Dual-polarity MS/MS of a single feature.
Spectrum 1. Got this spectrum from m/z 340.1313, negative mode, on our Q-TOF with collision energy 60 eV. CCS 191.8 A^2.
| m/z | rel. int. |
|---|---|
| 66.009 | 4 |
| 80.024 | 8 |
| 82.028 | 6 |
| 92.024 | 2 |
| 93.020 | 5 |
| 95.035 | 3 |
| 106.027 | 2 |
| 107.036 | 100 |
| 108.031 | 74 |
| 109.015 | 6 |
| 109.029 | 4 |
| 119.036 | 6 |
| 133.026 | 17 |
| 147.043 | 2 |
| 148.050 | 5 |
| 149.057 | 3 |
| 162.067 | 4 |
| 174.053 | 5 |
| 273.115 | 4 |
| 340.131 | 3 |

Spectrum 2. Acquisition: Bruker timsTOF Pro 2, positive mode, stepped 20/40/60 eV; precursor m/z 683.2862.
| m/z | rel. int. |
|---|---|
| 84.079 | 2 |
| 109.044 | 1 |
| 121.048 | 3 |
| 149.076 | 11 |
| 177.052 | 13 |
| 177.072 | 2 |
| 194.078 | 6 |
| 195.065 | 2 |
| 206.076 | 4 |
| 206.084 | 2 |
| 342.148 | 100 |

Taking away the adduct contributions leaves 341.1386 from 340.1313 as [M-H]-; 341.1395 from 683.2862 as [2M+H]+.
1. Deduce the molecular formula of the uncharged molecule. C16H16FN7O
2. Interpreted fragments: from the [M-H]- precursor, 133.026 C4HN6-; 119.036 C5H3N4-; 107.036 C4H3N4-; 93.020 C3HN4-; 80.024 C3H2N3-
3. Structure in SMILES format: Cc1nc(C(=O)N2CCCC2c2cccc(F)c2)nn1-c1nnc[nH]1
